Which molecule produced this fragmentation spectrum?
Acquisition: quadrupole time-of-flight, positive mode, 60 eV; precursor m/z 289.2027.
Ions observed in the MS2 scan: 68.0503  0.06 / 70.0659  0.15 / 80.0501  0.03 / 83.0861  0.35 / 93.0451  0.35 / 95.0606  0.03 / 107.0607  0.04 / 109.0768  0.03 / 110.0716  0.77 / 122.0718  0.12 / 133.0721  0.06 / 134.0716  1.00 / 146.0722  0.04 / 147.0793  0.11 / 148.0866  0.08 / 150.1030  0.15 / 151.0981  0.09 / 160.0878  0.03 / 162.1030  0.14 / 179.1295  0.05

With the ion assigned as [M+H]+, the free molecule has mass 289.2027 - 1.0073 = 288.1954.
Of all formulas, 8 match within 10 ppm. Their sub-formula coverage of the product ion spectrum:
C16H24N4O +1.4 ppm, 98%
C14H29N2O2P -4.3 ppm, 85%
C15H29ClN2O -4.9 ppm, 80%
Record: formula C16H24N4O; mass accuracy +1.4 ppm; RDBE 7; chosen by fragment support.
So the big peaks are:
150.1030 C8H12N3+, loss of C8H13NO
134.0716 C7H8N3+, loss of C9H17NO
110.0716 C5H8N3+, loss of C11H17NO
93.0451 C5H5N2+, loss of C11H20N2O
83.0861 C6H11+, loss of C10H14N4O
Substructure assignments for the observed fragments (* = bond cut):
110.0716 *Nc1nccc(C)n1
93.0451 *c1nccc(C)n1
83.0861 *C1CCCCC1
Result: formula C16H24N4O, SMILES Cc1ccnc(NC2CCN(C(=O)C3CCCCC3)C2)n1
Heads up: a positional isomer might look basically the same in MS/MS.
